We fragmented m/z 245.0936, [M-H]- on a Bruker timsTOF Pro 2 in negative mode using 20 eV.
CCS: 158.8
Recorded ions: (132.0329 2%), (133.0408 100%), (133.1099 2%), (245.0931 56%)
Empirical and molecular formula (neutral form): C13H14N2O3
Which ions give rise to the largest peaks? 133.0408 C7H5N2O-
How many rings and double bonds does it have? 8
2D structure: N#Cc1ccc(O)c(NC(=O)CC2CCCO2)c1
